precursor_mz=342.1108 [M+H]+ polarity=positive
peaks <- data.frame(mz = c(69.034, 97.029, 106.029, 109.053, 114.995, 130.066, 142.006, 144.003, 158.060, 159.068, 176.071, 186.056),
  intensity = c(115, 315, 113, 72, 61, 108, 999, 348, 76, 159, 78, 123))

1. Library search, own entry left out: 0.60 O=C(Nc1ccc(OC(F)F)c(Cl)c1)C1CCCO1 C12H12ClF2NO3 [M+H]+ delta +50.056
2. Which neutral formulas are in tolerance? C12H21FNO7P (-1.3 ppm), C8H17F5N5O2P (-1.4 ppm), C16H20ClNO5 (+1.5 ppm); 74 CHNOPSFCl formulas within 10 ppm
3. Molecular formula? C16H20ClNO5
4. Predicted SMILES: CC(C)COc1ccc(NC(=O)C2(C(=O)O)CCCO2)cc1Cl
5. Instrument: Bruker timsTOF Pro 2
6. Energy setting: 60 eV
7. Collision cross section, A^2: 186.3
